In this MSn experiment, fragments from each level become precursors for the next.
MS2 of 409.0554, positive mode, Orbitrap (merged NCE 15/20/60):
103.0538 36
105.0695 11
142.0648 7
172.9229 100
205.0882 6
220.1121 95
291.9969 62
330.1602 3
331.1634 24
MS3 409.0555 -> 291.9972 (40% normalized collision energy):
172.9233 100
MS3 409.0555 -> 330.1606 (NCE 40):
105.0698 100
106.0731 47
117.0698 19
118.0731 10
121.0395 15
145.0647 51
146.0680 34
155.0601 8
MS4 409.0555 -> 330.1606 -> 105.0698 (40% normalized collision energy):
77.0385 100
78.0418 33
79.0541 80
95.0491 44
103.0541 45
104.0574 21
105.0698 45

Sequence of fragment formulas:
C21H18BrN2O2+ -(C8H7N)-> C13H11BrNO2+
ADDUCT: [M+H]+
FORMULA: C21H17BrN2O2
SMILES: O=C(NCC(c1ccccc1)c1c[nH]c2ccccc12)c1ccc(Br)o1
